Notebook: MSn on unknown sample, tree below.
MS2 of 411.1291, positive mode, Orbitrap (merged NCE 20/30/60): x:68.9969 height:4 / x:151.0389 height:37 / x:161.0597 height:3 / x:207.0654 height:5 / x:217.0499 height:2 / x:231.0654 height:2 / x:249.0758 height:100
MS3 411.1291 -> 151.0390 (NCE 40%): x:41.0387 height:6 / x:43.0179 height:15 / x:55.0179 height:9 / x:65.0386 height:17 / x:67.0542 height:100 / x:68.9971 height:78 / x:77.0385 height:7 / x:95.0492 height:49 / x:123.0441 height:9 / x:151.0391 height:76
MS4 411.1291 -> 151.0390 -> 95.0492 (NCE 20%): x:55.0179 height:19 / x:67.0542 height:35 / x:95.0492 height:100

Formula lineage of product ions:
C19H23O10+ -(C11H16O7)-> C8H7O3+ -(C2O2)-> C6H7O+
{"adduct": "[M+H]+", "formula": "C19H22O10", "np_class": "Polyketides > Cyclic polyketides", "smiles": "c1(-c2cc(OC)cc(=O)o2)c(C)cc(O)cc1OC1OC(CO)C(O)C(O)C1O", "name": "Aloenin"}
